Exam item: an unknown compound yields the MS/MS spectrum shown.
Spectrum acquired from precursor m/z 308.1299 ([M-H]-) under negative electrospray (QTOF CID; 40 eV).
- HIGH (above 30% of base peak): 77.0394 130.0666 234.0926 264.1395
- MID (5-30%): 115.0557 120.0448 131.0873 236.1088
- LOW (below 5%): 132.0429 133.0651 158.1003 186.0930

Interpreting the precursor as [M-H]- gives M = 308.1299 + 1.0073, i.e. 309.1372 Da.
Only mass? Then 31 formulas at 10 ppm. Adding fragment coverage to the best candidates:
C10H21FN5O3P +1.9 ppm, 90%
C19H19NO3 +2.2 ppm, 99%
C9H17F2N7O3 +3.5 ppm, 85%
C13H20N5O2P +5.5 ppm, 99%
C12H16FN7O2 +7.2 ppm, 99%
Candidate C19H19NO3 preferred (+2.2 ppm, RDBE 11); candidates such as C13H20N5O2P achieve the same coverage only with more heteroatom kinds.
The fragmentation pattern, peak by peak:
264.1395 C18H18NO-, loss of carbon dioxide (CO2)
236.1088 C16H14NO-, loss of C3H4O2
234.0926 C16H12NO-, loss of C3H6O2 (methyl acetate or propionic acid)
131.0873 C10H11-, loss of C9H7NO3
130.0666 C9H8N-, loss of C10H10O3
115.0557 C9H7-, loss of C10H11NO3
77.0394 C6H5-, loss of C13H13NO3
Candidate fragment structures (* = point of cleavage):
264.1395 *c1cccc(C(=O)N2CCc3ccccc3C2CC)c1
236.1088 *c1cccc(C(=O)N2CCc3ccccc3C2*)c1
234.0926 *c1cccc(C(=O)N2CCc3ccccc3C2*)c1
131.0873 *Cc1ccccc1C(*)CC
Formula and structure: C19H19NO3; C1(CC)c2ccccc2CCN1C(=O)c1cccc(C(=O)O)c1
